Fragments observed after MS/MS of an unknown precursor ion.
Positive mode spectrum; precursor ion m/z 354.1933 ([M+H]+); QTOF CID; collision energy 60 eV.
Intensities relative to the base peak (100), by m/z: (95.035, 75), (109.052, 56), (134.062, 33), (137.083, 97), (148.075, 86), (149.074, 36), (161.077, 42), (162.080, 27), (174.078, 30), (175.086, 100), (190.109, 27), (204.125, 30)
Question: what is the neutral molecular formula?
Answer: C19H23N5O2
Question: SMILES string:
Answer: CCCc1cc(N2CCOC(c3cccc(OC)c3)C2)n2ncnc2n1
